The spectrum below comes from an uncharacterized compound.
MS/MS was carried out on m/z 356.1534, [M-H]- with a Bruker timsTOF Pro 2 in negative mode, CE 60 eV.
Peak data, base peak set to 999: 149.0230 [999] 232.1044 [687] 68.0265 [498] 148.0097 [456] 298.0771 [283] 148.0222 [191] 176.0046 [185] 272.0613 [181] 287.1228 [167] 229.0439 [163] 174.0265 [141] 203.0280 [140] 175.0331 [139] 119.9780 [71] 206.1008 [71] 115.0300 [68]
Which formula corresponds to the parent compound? C18H23N5OS. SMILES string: CC(C(=O)Nc1sc2c(c1C#N)CCC(C(C)(C)C)C2)n1cncn1.
